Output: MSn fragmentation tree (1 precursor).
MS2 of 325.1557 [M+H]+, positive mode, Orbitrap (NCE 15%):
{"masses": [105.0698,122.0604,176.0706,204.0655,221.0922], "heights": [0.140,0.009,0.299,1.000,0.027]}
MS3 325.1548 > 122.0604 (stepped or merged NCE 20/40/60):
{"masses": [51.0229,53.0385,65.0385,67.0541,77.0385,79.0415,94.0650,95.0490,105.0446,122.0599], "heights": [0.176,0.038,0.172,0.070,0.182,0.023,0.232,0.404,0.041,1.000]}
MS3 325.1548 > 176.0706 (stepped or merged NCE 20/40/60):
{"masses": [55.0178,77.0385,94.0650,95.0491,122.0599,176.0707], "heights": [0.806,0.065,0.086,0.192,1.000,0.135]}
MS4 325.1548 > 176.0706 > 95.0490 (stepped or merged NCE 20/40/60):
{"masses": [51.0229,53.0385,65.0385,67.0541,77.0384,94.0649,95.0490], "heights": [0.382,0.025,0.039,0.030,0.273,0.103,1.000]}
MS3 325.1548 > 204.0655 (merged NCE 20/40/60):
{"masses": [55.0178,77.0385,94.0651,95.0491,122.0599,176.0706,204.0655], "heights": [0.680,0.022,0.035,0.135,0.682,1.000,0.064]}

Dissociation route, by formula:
C19H21N2O3+ -(C12H13NO2)-> C7H8NO+
C19H21N2O3+ -(C9H11NO)-> C10H10NO2+ -(C4H3NO)-> C6H7O+
C19H21N2O3+ -(C8H11N)-> C11H10NO3+
FORMULA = C19H20N2O3
SMILES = CC(NC(=O)CN1C(=O)CCOc2ccccc21)c1ccccc1
NAME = 2-(4-oxo-2,3-dihydro-1,5-benzoxazepin-5-yl)-N-[(1S)-1-phenylethyl]acetamide
